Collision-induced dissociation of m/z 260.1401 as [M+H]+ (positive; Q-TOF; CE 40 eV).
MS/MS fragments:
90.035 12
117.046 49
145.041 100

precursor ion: C14H18N3O2+
fragments: 145.041 C8H5N2O+, 117.046 C7H5N2+, 90.035 C6H4N+
formula: C14H17N3O2
smiles: C1CC(O)(CC)CN1C(=O)c1ccc2[nH]ncc2c1
name: 3-ethyl-1-(1H-indazole-5-carbonyl)pyrrolidin-3-ol
